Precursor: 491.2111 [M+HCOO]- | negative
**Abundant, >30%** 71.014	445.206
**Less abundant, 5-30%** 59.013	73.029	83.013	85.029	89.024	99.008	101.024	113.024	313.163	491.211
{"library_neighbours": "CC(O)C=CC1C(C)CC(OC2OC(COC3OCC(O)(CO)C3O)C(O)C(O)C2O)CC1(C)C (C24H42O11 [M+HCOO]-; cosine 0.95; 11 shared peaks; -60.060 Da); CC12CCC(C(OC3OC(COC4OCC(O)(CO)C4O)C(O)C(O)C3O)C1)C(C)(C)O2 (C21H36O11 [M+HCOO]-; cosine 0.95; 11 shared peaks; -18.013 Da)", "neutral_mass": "446.2152", "formula": "C21H34O10", "fragments": "445.206 C21H33O10-; 101.024 C4H5O3-; 71.014 C3H3O2-", "smiles": "CC1(C)C2CC=C(COC3OC(COC4OCC(O)(CO)C4O)C(O)C(O)C3O)C1C2", "instrument": "Orbitrap ID-X", "collision_energy": "NCE 15/20/60 merged"}
